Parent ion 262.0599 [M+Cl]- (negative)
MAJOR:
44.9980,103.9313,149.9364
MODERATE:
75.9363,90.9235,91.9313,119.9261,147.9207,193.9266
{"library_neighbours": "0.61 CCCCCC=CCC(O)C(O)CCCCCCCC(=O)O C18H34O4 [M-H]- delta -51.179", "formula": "C9H13N3O4", "class": "Pyrimidine nucleosides / Pyrimidine 2-deoxyribonucleosides", "smiles": "Nc1ccn(C2CC(O)C(CO)O2)c(=O)n1", "instrument": "Orbitrap ID-X, MSn scans merged into one pseudo-MS2", "collision_energy": "merged NCE 15/20/40/60"}
